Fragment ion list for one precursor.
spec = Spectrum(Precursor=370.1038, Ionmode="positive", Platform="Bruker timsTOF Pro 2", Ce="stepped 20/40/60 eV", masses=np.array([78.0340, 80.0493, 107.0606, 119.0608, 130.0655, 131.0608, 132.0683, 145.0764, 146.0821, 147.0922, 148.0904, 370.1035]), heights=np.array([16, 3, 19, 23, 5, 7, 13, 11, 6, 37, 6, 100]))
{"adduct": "[M+H]+", "formula": "C16H17F2N3O3S", "smiles": "O=S(=O)(NC1CCN(c2ccccn2)C1)c1ccccc1OC(F)F", "name": "2-(difluoromethoxy)-N-[1-(pyridin-2-yl)pyrrolidin-3-yl]benzene-1-sulfonamide"}
